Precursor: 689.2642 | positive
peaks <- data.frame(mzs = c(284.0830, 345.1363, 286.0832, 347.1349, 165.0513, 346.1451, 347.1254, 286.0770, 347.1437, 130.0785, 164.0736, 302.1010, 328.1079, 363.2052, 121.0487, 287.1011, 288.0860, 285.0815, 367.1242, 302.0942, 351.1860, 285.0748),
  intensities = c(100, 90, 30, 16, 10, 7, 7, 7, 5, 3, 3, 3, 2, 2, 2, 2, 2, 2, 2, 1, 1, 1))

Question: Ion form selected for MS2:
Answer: [2M+H]+
Question: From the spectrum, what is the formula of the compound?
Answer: C19H21ClN2O2
Question: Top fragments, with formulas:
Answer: 345.1363 C19H22ClN2O2+, 284.0830 C17H15ClNO+
Question: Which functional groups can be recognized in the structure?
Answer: amide, alcohol, aniline nitrogen, benzene ring, aryl chloride
Question: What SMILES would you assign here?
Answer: C1C(Nc2cccc(C(=O)NCCO)c2)CC1c1ccccc1Cl
Question: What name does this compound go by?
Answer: 3-{[3-(2-chlorophenyl)cyclobutyl]amino}-N-(2-hydroxyethyl)benzamide
Question: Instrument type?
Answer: Bruker timsTOF Pro 2
Question: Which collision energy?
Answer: 40 eV
Question: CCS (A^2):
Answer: 255.9
